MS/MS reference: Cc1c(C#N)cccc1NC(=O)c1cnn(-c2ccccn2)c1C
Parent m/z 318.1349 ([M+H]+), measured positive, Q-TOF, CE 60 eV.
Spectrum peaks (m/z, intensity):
78.0347 = 100 / 186.0675 = 23 / 145.0414 = 21 / 131.0616 = 21
117.0584 = 12 / 89.0390 = 8 / 116.0504 = 5 / 130.0660 = 5
105.0459 = 5 / 158.0721 = 4 / 104.0500 = 3 / 119.0612 = 3
92.0502 = 3 / 117.0457 = 2 / 77.0400 = 2
